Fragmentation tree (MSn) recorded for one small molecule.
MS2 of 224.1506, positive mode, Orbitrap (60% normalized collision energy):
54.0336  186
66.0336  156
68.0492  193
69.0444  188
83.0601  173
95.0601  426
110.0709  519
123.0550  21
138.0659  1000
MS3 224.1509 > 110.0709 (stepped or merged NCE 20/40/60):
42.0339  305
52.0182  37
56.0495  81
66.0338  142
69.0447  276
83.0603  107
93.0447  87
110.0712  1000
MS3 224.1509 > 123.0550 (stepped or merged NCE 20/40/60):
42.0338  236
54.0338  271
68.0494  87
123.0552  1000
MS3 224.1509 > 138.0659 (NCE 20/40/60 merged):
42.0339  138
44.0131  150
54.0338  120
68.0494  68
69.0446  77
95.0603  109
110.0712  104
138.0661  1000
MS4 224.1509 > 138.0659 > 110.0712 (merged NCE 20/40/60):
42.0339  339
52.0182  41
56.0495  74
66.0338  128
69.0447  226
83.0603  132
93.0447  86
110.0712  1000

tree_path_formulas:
C10H18N5O+ -(C5H10N2O)-> C5H8N3+
C10H18N5O+ -(C4H11N3)-> C6H7N2O+
C10H18N5O+ -(C4H10N2)-> C6H8N3O+ -(CO)-> C5H8N3+
Determine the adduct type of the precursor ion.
[M+H]+
What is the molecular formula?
C10H17N5O
What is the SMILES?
Cn1cc(CN2CCC(N)C2)c(C(N)=O)n1
